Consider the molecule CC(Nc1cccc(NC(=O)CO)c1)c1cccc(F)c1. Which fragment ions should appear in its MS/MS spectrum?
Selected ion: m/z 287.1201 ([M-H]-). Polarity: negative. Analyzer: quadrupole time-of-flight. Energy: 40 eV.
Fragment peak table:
<peaks>
106.0538/100
229.1154/6
133.0763/6
133.0402/5
164.0594/4
</peaks>
Collision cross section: 173.5
